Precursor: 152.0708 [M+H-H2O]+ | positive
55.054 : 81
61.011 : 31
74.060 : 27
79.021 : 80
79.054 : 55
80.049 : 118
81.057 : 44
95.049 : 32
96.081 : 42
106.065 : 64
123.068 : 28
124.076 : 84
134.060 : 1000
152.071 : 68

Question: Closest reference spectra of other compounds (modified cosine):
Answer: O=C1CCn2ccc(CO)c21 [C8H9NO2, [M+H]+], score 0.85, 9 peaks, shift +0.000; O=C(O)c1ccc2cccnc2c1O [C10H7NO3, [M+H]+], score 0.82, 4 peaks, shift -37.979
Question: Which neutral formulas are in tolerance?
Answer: C8H11NO3 (+1.2 ppm), C6H13F2NS (+2.4 ppm)
Question: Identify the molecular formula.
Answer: C8H11NO3
Question: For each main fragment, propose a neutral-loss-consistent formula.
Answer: 134.060 C8H8NO+, 124.076 C7H10NO+, 106.065 C7H8N+, 96.081 C6H10N+, 81.057 C5H7N+, 80.049 C5H6N+
Question: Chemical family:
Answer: Pyridines and derivatives / Pyridoxines
Question: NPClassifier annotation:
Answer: Alkaloids > Nicotinic acid alkaloids > Pyridine alkaloids
Question: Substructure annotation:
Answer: alcohol; pyridine
Question: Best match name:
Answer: pyridoxine
Question: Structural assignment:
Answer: Cc1ncc(CO)c(CO)c1O
Question: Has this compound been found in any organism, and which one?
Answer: Homo sapiens, Escherichia coli
Question: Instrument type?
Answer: Orbitrap ID-X
Question: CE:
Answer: NCE 30%
